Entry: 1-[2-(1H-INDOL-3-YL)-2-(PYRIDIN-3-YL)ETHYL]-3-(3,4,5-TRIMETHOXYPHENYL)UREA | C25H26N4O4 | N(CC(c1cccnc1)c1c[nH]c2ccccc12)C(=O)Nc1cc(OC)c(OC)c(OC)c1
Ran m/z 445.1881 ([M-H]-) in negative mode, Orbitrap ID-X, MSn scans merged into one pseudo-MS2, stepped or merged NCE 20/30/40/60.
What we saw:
**0-5%** 41.998 / 81.022 / 140.051 / 217.077
**5-30%** 152.035 / 204.069 / 206.085 / 236.119
**30-100%** 219.092
